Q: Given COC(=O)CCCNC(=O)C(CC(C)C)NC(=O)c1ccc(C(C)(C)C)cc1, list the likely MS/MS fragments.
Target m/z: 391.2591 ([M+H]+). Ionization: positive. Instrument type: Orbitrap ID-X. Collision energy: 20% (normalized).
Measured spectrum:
strong (>30%): 118.0860 [C5H12NO2+] 274.1802 [C17H24NO2+] 246.1851 [C16H24NO+]
medium (5-30%): 161.0962 [C11H13O+] 101.0595 [C5H9O2+]
